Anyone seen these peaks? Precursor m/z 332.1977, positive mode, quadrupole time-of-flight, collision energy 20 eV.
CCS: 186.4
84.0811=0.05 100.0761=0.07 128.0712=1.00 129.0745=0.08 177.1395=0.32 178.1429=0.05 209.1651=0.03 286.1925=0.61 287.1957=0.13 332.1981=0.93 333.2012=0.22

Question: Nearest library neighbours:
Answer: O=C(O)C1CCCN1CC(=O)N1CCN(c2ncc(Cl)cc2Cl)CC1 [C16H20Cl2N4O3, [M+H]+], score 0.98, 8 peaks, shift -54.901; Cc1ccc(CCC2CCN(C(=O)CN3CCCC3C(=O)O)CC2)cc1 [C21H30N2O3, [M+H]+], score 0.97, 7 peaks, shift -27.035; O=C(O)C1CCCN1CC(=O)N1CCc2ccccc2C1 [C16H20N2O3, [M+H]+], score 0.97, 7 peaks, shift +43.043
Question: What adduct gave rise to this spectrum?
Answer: [M+H]+
Question: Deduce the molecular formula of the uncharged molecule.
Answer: C18H25N3O3
Question: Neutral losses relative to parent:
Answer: CH2O2 (formic acid (or H2O + CO)) to 286.1925
Question: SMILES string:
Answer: C1CN(c2cccc(C)c2)CCN1C(=O)CN1CCCC1C(=O)O
Question: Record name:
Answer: (2R)-1-{2-[4-(3-methylphenyl)piperazin-1-yl]-2-oxoethyl}pyrrolidine-2-carboxylic acid
